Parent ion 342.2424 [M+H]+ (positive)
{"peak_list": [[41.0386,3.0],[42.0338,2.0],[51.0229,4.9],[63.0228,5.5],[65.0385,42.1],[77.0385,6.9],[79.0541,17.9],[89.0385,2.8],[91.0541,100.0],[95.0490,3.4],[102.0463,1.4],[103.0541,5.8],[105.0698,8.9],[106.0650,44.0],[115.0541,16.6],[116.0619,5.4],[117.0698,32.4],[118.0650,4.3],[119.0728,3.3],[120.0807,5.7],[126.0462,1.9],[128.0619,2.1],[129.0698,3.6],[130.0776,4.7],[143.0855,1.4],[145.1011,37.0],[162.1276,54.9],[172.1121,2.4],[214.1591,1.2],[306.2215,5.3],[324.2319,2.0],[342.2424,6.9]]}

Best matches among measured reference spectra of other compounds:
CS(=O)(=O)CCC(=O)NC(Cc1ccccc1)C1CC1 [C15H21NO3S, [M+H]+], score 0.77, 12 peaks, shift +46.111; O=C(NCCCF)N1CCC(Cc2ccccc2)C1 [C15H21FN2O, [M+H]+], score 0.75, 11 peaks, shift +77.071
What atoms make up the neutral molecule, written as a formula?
C22H31NO2
Elemental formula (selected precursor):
C22H32NO2+
Main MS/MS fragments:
162.1276 C11H16N+, 106.0650 C7H8N+, 91.0541 C7H7+
Suggested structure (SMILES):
CCCC(NC(CCC)C(O)c1ccccc1)C(O)c1ccccc1
MS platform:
Orbitrap ID-X, MSn scans merged into one pseudo-MS2
Energy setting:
merged NCE 20/30/40/60
